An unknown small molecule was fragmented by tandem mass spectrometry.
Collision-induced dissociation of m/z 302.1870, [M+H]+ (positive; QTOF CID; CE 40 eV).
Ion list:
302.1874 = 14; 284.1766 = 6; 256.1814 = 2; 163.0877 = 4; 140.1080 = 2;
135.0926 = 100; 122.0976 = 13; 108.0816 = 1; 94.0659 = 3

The [M+H]+ assignment implies a neutral mass of 302.1870 - 1.0073 = 301.1797 Da.
10 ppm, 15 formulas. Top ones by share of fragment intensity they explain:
C10H23N9S 0.0 ppm, 94%
C14H24FN3O3 -1.5 ppm, 97%
C17H23N3O2 +2.3 ppm, 100%
C10H20FN9O +7.4 ppm, 99%
C12H21F2N7 -9.7 ppm, 95%
No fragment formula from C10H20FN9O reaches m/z 256.1814, yet C17H23N3O2 explains it as C16H22N3+.
Preferred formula C17H23N3O2 -- +2.3 ppm, RDBE 8, strongest fragment support.
With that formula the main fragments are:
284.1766 C17H22N3O+, loss of water (H2O)
163.0877 C9H11N2O+, loss of C8H13NO
135.0926 C8H11N2+, loss of C9H13NO2
122.0976 C8H12N+, loss of C9H12N2O2
Matched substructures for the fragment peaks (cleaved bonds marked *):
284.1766 *C1C2CC3CN(C(=O)C4CCCc5nn(C)cc54)C1C3C2
163.0877 *C(=O)C1CCCc2nn(C)cc21
135.0926 *C1CCCc2nn(C)cc21
122.0976 *C1C2CC3CN(*)C1C3C2
Top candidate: 4-(2-methyl-4,5,6,7-tetrahydro-2H-indazole-4-carbonyl)-4-azatricyclo[4.2.1.0,3,7]nonan-2-ol, C17H23N3O2, SMILES Cn1cc2c(n1)CCCC2C(=O)N1CC2CC3CC2C1C3O
